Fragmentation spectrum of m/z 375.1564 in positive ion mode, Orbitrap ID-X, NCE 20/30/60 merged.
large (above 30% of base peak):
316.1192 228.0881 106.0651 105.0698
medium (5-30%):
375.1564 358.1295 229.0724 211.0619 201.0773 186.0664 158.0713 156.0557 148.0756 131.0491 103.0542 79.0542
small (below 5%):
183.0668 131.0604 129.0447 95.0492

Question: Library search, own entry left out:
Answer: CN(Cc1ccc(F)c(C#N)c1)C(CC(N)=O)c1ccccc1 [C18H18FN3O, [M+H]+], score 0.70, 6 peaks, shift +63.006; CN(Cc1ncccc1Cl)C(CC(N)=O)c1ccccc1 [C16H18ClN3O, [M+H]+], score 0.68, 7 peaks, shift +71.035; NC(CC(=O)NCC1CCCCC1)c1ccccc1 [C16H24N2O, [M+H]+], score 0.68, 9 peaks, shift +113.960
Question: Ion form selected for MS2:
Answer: [M+H]+
Question: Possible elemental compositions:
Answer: C20H18N6O2 (0.0 ppm), C16H29ClF2O3S (-0.7 ppm), C13H28Cl2N4O4 (+1.0 ppm), C14H23ClF4N4O (-1.4 ppm), C19H31ClOS2 (-3.6 ppm); 51 CHNOPSFCl formulas within 5 ppm
Question: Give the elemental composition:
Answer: C20H18N6O2
Question: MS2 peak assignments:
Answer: 358.1295 C20H16N5O2+; 316.1192 C18H14N5O+; 228.0881 C11H10N5O+; 211.0619 C11H7N4O+; 106.0651 C7H8N+; 105.0698 C8H9+; 103.0542 C8H7+; 79.0542 C6H7+
Question: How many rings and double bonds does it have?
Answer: 15
Question: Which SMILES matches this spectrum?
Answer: c1ccccc1C(CC(N)=O)Nc1nc2c(cnn2-c2ccccc2)c(=O)[nH]1
